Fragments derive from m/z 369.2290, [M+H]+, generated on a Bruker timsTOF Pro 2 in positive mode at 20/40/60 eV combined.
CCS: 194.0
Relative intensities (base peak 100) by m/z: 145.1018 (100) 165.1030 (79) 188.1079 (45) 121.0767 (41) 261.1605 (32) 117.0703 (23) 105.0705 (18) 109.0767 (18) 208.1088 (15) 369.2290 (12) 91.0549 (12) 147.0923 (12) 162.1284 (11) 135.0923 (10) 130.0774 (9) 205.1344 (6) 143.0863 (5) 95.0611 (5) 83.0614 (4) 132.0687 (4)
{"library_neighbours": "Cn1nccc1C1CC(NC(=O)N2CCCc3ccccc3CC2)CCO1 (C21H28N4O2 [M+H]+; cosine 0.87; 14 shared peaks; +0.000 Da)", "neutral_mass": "368.2212", "candidate_formulas": "C21H28N4O2 (+1.4 ppm), C19H38Cl2O2 (-8.6 ppm), C11H32N10S2 (-9.7 ppm); 41 CHNOPSFCl formulas within 10 ppm", "formula": "C21H28N4O2", "precursor_ion": "C21H29N4O2+", "fragments": "261.1605 C15H21N2O2+, 188.1079 C12H14NO+, 165.1030 C9H13N2O+, 145.1018 C11H13+, 121.0767 C7H9N2+, 117.0703 C9H9+, 109.0767 C6H9N2+, 105.0705 C8H9+", "diagnostic_ions": "91.0549 = benzyl/tropylium", "smiles": "CCC1Cc2ccccc2CN1C(=O)NC1CCOC(c2ccnn2C)C1"}
